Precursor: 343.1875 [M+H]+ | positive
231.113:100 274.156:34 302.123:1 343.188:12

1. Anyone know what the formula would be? C17H22N6O2
2. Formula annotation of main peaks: 274.156 C15H20N3O2+; 231.113 C13H15N2O2+
3. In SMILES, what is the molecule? NC(=O)C1CCCN(c2ccc(C(=O)NCCn3cncn3)cc2)C1
4. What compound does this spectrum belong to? 1-(4-{[2-(1H-1,2,4-triazol-1-yl)ethyl]carbamoyl}phenyl)piperidine-3-carboxamide
5. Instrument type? Orbitrap ID-X
6. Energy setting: 15% (normalized)
